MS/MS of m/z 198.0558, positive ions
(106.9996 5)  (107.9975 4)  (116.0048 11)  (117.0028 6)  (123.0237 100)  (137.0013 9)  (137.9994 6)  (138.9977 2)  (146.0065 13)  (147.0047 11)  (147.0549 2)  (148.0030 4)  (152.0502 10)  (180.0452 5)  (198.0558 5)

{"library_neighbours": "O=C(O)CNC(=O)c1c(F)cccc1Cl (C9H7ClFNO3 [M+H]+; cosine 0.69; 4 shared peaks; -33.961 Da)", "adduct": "[M+H]+", "neutral_mass": "197.0488", "formula": "C9H8FNO3", "fragments": "180.0452 C9H7FNO2+; 152.0502 C8H7FNO+; 123.0237 C7H4FO+", "smiles": "O=C(O)CNC(=O)c1ccccc1F", "instrument": "Orbitrap ID-X", "collision_energy": "15% (normalized)"}
